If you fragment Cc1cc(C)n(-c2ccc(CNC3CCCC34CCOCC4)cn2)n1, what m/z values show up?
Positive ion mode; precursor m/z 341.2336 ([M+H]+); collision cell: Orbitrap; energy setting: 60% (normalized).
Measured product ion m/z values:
186.1027,100
135.0915,89
143.0729,71
124.0755,36
206.1654,30
118.0649,28
145.0759,26
169.0762,22
